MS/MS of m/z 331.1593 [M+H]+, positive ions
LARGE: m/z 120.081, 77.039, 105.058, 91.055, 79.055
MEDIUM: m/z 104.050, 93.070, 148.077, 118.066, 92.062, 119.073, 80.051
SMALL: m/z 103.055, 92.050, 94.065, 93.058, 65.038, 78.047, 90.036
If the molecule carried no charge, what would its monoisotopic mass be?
330.1514
Candidate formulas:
C12H26O10 (-1.7 ppm), C17H22N4OS (+1.8 ppm), C9H26N6O3S2 (+3.8 ppm), C10H23FN4O7 (-9.2 ppm); 46 CHNOPSFCl formulas within 10 ppm
Formula:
C17H22N4OS
What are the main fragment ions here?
120.081 C8H10N+, 105.058 C7H7N+, 91.055 C7H7+, 79.055 C6H7+, 77.039 C6H5+
Substance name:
3-(dimethylamino)-N-[5-(piperidin-4-yl)-1,3-thiazol-2-yl]benzamide
Report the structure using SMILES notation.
CN(C)c1cccc(C(=O)Nc2ncc(C3CCNCC3)s2)c1
Instrument:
Bruker timsTOF Pro 2
Energy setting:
60 eV
CCS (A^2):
186.1
